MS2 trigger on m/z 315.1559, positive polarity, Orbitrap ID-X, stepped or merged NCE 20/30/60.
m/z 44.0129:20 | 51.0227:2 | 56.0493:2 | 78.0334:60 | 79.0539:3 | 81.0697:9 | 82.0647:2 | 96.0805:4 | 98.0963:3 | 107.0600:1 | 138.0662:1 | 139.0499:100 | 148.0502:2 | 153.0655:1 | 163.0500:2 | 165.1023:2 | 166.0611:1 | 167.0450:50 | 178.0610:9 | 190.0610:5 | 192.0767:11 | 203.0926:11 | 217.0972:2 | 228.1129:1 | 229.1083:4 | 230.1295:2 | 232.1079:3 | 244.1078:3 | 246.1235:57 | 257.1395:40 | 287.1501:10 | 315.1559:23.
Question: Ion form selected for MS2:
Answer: [M+H]+
Question: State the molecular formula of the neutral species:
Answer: C15H18N6O2
Question: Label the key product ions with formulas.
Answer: 246.1235 C13H16N3O2+; 78.0334 C5H4N+; 44.0129 CH2NO+
Question: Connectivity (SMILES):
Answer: C(N)(=O)c1ccc(C(=O)N2CCCC(Cn3ccnn3)C2)nc1
